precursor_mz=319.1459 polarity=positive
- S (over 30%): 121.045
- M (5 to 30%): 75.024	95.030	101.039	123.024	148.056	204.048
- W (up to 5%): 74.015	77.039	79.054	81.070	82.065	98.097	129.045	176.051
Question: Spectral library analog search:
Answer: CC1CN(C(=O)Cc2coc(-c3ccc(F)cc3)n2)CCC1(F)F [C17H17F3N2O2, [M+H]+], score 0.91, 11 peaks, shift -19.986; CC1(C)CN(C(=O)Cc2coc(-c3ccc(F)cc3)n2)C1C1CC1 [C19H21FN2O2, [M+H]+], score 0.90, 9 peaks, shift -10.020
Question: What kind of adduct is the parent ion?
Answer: [M+H]+
Question: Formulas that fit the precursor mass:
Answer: C19H23ClO2 (-0.1 ppm), C17H19FN2O3 (+2.1 ppm), C15H21F3N2S (+2.7 ppm), C11H24ClFN2O5 (+8.9 ppm); 45 CHNOPSFCl formulas within 10 ppm
Question: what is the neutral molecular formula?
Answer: C17H19FN2O3
Question: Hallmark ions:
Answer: 77.039 = phenyl
Question: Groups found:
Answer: amide; alcohol; benzene ring; pyrrolidine; aryl fluoride
Question: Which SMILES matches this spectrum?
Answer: c1cc(-c2nc(CC(=O)N3CCC(O)C3(C)C)co2)ccc1F
Question: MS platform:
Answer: Bruker timsTOF Pro 2
Question: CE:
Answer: 60 eV
Question: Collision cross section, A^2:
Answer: 177.4
